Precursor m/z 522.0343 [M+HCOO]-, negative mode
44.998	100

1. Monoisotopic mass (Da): 477.0358
2. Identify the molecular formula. C20H20BrN3O4S
3. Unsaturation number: 12
4. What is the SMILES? O=C(OCCN1CCN(C2=NS(=O)(=O)c3ccccc32)CC1)c1ccccc1Br
5. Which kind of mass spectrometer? Orbitrap ID-X
6. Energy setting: merged NCE 15/20/60
